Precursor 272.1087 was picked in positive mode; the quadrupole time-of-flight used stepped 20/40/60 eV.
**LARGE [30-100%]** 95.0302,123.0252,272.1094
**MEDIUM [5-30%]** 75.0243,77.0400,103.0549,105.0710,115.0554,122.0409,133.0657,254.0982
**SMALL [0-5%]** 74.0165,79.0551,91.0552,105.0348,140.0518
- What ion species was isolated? [M+H]+
- Monoisotopic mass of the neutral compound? 271.1009
- Write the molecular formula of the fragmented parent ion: C16H15FNO2+
- Which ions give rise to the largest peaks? 254.0982 C16H13FNO+, 140.0518 C7H7FNO+, 123.0252 C7H4FO+, 122.0409 C7H5FN+, 95.0302 C6H4F+
- m/z 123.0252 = C7H4FO+
- Characteristic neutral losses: H2O (water) to 254.0982
- So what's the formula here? C16H14FNO2
- RDBE: 10
- Which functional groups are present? amide, benzene ring, aryl fluoride
- Connectivity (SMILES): O=C(NC1(c2ccccc2)COC1)c1cccc(F)c1
